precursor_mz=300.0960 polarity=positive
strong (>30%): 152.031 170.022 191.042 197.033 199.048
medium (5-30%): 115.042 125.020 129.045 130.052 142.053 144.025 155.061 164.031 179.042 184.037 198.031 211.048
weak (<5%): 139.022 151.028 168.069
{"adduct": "[M+H]+", "formula": "C13H12F3N3O2", "precursor_ion": "C13H13F3N3O2+", "fragments": "211.048 C10H6F3N2+, 199.048 C9H6F3N2+, 197.033 C9H4F3N2+, 179.042 C9H5F2N2+, 170.022 C8H3F3N+, 142.053 C9H6N2+, 130.052 C8H6N2+, 129.045 C8H5N2+", "smiles": "NC(=O)C1CN(c2ccc(C#N)c(C(F)(F)F)c2)CCO1", "instrument": "Bruker timsTOF Pro 2", "collision_energy": "60 eV", "ccs": "165.7"}
